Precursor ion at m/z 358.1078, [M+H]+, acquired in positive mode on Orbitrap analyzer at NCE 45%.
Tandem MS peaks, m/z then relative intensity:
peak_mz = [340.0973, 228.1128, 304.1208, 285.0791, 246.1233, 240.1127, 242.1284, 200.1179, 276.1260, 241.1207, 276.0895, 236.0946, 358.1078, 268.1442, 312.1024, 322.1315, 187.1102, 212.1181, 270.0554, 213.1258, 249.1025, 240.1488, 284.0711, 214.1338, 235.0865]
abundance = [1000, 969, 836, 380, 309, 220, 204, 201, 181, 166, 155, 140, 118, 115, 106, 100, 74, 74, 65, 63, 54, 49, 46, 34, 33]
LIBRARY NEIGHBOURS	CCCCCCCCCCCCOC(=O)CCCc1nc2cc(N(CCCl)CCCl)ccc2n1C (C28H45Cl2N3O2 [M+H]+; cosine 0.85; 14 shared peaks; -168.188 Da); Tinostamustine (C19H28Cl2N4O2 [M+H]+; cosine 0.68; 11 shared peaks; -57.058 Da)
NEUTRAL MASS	357.1011
CANDIDATE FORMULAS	C22H15NO4 (+1.2 ppm), C16H21Cl2N3O2 (-1.6 ppm), C10H18F3N7S2 (-3.4 ppm), C12H21F2N3O3S2 (+3.6 ppm), C17H15F4NO3 (+4.8 ppm); 50 CHNOPSFCl formulas within 5 ppm
FORMULA	C16H21Cl2N3O2
FRAGMENTS	340.0973 C16H20Cl2N3O+; 304.1208 C16H19ClN3O+; 276.1260 C15H19ClN3+; 246.1233 C13H16N3O2+; 242.1284 C14H16N3O+; 240.1127 C14H14N3O+; 228.1128 C13H14N3O+; 200.1179 C12H14N3+
NEUTRAL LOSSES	H2O (water) to 340.0973
CLASS	Organoheterocyclic compounds / Benzimidazoles
NAME	Bendamustine
SMILES	O=C(O)CCCc1nc2cc(N(CCCl)CCCl)ccc2n1C
